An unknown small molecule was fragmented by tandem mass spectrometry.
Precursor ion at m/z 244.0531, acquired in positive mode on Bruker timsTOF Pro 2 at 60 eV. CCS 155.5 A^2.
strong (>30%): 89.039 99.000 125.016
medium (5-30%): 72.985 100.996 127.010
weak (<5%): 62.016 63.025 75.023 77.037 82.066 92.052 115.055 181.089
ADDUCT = [M+H-NH3]+
FORMULA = C14H13ClN2O
SMILES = NC(=O)c1ccc(NCc2ccc(Cl)cc2)cc1
NAME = 4-{[(4-chlorophenyl)methyl]amino}benzamide
